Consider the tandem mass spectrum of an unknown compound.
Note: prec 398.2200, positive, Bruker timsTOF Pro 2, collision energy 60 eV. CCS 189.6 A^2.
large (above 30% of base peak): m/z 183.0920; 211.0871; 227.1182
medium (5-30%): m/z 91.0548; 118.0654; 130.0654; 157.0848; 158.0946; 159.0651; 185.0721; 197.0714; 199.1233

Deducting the [M+H]+ adduct from the precursor gives 398.2200 - 1.0073 = 397.2127 Da.
Note: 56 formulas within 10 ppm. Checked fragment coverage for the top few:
C21H27N5O3 +3.4 ppm, 100%
C21H27F4N3 -3.5 ppm, 90%
C18H31N5O3S -5.1 ppm, 96%
C20H31NO7 +6.7 ppm, 96%
The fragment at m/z 185.0721 argues against C20H31NO7, since only C21H27N5O3 gives a fit, namely C11H9N2O+.
Formula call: C21H27N5O3 | +3.4 ppm | RDBE 11
Given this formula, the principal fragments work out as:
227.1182 C14H15N2O+, loss of C7H13N3O2
211.0871 C13H11N2O+, loss of C8H17N3O2
199.1233 C13H15N2+, loss of C8H13N3O3
197.0714 C12H9N2O+, loss of C9H19N3O2
185.0721 C11H9N2O+, loss of C10H19N3O2
183.0920 C12H11N2+, loss of C9H17N3O3
91.0548 C7H7+, loss of C14H21N5O3
The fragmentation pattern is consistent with COCCc1noc(CN(C)C(=O)c2cnn(-c3ccc(C)cc3)c2C(C)C)n1, formula C21H27N5O3.
